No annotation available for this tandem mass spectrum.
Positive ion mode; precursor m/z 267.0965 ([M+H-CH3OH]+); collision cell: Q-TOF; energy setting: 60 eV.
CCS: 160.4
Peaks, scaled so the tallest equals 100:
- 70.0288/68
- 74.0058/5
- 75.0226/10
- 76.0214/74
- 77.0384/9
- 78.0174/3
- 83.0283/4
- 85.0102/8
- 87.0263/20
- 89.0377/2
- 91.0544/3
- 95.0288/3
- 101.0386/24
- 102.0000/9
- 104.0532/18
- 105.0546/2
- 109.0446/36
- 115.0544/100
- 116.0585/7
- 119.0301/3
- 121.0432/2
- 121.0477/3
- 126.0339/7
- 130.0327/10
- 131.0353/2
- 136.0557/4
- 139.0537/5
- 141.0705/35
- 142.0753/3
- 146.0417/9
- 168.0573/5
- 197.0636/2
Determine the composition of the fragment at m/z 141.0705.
C8H10FO+
Neutral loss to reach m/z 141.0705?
C5H6N2S
Give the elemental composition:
C14H19FN2O2S
Enter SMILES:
C1CSCCN1C(=O)NCC(OC)c1ccc(F)cc1
